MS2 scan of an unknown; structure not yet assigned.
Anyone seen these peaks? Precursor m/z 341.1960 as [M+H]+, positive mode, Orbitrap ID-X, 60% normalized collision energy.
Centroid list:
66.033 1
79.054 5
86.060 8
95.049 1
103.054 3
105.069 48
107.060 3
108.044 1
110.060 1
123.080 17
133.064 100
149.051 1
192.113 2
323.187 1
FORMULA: C19H24N4O2
SMILES: c1(C)ccc(C)cc1C(=O)NCc1nc(C)cc(N2CCOCC2)n1
